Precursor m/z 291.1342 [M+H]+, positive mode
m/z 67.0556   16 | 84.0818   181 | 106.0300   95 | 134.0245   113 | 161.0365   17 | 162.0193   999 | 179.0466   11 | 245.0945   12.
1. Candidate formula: C15H18N2O4
2. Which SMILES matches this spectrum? CCOC1CCCC1NC(=O)c1cccc2oc(=O)[nH]c12
3. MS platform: Bruker timsTOF Pro 2
4. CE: 40 eV
5. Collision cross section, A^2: 230.6
